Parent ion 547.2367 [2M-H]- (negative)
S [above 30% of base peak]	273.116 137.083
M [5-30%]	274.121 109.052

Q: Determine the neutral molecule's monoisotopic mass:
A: 274.1230
Q: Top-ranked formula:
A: C14H15FN4O
Q: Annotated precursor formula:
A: C28H29F2N8O2-
Q: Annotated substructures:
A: amide; benzene ring; aryl fluoride
Q: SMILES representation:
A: O=C(Cc1ccc(F)cc1)NC1(c2nnc[nH]2)CCC1
Q: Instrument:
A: Bruker timsTOF Pro 2
Q: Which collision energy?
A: stepped 20/40/60 eV
Q: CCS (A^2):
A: 224.3
